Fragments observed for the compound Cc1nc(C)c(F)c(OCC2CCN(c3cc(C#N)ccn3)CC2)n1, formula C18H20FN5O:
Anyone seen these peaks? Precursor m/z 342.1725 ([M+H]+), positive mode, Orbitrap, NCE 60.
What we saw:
                mz relative abundance         annotation
          200.1179              100.0          C12H14N3+
          172.0866               11.2          C10H10N3+
          158.0708                5.8            C9H8N3+
          146.0708               15.6            C8H8N3+
          132.0551               48.9            C7H6N3+
          121.0392                5.2           C6H5N2O+
           81.0694                7.5              C6H9+
           69.0695               14.4              C5H9+
